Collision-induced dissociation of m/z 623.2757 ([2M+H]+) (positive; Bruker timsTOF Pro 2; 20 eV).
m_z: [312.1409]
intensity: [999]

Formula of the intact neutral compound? C16H19F2NO3.
